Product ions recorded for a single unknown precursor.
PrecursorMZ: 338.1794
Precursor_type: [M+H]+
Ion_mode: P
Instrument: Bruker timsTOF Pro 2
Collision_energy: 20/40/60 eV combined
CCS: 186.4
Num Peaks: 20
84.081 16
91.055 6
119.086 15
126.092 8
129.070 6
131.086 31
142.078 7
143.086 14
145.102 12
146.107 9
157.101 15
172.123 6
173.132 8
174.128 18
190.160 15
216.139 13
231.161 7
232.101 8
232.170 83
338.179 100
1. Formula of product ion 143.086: C11H11+
2. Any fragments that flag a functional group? 84.081 = tetrahydropyridinium (piperidine type)
3. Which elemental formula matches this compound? C18H27NO3S
4. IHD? 6
5. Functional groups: amide; benzene ring; piperidine
6. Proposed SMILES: Cc1ccc(C)c(C2CCN(C(=O)CS(=O)(=O)C(C)C)CC2)c1
7. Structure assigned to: 1-[4-(2,5-dimethylphenyl)piperidin-1-yl]-2-(propane-2-sulfonyl)ethan-1-one
